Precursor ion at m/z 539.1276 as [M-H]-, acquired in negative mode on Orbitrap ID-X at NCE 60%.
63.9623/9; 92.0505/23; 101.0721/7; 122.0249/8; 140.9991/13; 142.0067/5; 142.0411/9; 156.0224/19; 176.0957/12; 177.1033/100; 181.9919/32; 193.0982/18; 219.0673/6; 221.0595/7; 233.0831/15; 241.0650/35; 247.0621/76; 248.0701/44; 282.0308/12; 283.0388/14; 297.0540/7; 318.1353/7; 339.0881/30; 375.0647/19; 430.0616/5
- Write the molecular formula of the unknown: C25H25ClN6O4S
- Assign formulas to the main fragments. 241.0650 C10H13N2O3S-; 181.9919 C7H4NO3S-; 177.1033 C10H13N2O-; 156.0224 C7H7ClNO-; 92.0505 C6H6N-
- Which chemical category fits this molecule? Organic acids and derivatives > Carboxylic acids and derivatives > Amino acids, peptides, and analogues
- Putative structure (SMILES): COc1ccc(Cl)c(Nc2nc3ccccc3nc2NS(=O)(=O)c2cccc(NC(=O)C(C)(C)N)c2)c1
- Can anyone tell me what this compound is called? Pilaralisib
